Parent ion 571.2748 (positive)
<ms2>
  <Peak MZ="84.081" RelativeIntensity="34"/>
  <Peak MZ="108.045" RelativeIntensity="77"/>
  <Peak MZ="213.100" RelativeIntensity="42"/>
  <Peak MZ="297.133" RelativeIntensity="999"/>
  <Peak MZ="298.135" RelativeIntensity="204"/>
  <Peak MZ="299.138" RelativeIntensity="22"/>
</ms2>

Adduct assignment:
[2M+Na]+
Which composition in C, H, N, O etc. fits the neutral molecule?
C14H18N4O2
Functional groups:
amide
What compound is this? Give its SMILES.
Cc1nc(C(C)(NC(=O)c2c[nH]cc2C)C2CC2)no1
Instrument:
Bruker timsTOF Pro 2
Which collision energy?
stepped 20/40/60 eV
CCS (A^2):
237.1
